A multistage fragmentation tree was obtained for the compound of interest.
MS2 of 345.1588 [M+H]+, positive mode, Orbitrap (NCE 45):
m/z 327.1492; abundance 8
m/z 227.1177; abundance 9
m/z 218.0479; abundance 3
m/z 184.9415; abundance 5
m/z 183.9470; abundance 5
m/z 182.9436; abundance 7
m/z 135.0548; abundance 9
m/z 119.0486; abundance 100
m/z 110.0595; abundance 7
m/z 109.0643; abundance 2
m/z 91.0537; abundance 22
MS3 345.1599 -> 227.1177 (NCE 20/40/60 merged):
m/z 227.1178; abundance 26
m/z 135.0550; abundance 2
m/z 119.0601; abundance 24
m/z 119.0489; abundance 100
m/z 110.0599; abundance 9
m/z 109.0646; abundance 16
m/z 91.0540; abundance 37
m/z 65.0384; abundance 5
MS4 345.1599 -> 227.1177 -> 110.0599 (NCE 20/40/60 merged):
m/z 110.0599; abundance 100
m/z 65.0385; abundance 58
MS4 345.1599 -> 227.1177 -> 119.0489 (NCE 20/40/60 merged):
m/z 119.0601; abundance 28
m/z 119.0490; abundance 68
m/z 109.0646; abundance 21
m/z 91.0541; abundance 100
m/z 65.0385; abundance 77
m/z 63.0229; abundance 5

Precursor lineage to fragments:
C22H21N2O2+ -(C8H6O)-> C14H15N2O+ -(C6H8N2)-> C8H7O+
- Candidate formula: C22H20N2O2
- Putative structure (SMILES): Cc1ccc(NC(=O)c2cccc(NC(=O)Cc3ccccc3)c2)cc1
